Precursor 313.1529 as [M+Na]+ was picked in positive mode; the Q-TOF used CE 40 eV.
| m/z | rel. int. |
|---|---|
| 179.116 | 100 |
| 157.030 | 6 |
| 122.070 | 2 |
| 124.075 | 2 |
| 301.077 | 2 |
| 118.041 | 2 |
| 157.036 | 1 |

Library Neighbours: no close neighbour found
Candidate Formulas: C13H23FN2O4 (-1.7 ppm), C16H22N2O3 (+2.2 ppm), C11H23ClN6O (+5.1 ppm), C16H22F4 (-7.2 ppm), C16H25ClF2 (+8.3 ppm); 14 CHNOPSFCl formulas within 10 ppm
Formula: C16H22N2O3
Precursor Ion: C16H22N2NaO3+
Groups: amide; phenol; benzene ring
Smiles: Cc1ccc(O)c(C(=O)NCC(=O)NC2CCCCC2)c1
Name: N-cyclohexyl-2-[(2-hydroxy-5-methylphenyl)formamido]acetamide
